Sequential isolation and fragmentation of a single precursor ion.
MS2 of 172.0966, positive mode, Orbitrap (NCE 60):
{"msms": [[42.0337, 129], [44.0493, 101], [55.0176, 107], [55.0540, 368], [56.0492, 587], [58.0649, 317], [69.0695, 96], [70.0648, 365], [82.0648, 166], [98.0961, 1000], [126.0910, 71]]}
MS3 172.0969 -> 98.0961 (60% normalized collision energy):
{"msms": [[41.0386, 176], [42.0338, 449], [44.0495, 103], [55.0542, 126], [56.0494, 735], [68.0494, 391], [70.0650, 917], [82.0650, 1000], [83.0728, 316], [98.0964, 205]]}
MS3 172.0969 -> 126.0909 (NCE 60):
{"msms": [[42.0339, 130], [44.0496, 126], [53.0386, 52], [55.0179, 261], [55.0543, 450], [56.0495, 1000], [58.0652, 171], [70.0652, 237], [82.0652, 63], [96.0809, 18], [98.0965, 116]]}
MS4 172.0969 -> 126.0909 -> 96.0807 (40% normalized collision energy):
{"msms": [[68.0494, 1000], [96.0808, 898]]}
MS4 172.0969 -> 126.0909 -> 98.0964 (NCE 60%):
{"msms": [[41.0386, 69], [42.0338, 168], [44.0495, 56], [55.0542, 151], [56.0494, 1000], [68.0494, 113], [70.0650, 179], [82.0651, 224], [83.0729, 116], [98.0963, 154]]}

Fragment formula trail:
C8H14NO3+ -(C2H2O3)-> C6H12N+
C8H14NO3+ -(CH2O2)-> C7H12NO+ -(CH2O)-> C6H10N+
C8H14NO3+ -(CH2O2)-> C7H12NO+ -(CO)-> C6H12N+
Adduct: [M+H]+
Formula: C8H13NO3
Smiles: CC(C(=O)O)N1CCCCC1=O
Name: 2-(2-oxopiperidin-1-yl)propanoic acid
